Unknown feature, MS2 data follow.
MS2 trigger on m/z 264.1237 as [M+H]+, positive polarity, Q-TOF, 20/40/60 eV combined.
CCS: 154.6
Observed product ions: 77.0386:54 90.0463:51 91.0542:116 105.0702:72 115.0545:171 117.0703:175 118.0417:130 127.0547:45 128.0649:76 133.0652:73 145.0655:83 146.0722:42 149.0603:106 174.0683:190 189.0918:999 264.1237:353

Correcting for [M+H]+, the parent compound comes out at 264.1237 - 1.0073 = 263.1164 Da.
Within 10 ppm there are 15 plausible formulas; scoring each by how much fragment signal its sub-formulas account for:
C14H17NO4 +2.5 ppm, 95%
C8H18N5O3P +6.5 ppm, 84%
C7H14FN7O3 +8.4 ppm, 95%
Rather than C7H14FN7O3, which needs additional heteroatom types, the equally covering C14H17NO4 is selected (+2.5 ppm, RDBE 7).
Top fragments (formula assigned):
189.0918 C12H13O2+, loss of glycine (C2H5NO2)
174.0683 C11H10O2+, loss of C3H8NO2
118.0417 C8H6O+, loss of C6H12NO3
117.0703 C9H9+, loss of C5H9NO4
115.0545 C9H7+, loss of C5H11NO4
Substructures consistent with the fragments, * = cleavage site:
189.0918 *CCCC(*)c1cccc2c1OCCO2
174.0683 *CCC(*)c1cccc2c1OCCO2
Annotated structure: 2-[2-(2,3-dihydro-1,4-benzodioxin-5-yl)pyrrolidin-1-yl]acetic acid (C14H17NO4), O=C(O)CN1CCCC1c1cccc2c1OCCO2
Isomers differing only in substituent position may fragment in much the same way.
